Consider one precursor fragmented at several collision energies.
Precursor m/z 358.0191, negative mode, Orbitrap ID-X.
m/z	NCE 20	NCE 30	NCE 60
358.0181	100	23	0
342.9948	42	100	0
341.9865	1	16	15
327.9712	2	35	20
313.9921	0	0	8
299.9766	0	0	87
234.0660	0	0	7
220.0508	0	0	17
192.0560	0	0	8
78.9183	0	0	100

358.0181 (C16H13BrN3O2-) rules the low-energy spectrum, and 78.9183 (Br-) rules the high-energy one.
Q: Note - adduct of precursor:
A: [M-H]-
Q: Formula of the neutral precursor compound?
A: C16H14BrN3O2
Q: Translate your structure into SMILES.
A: COc1cc2ncnc(Nc3cccc(Br)c3)c2cc1OC
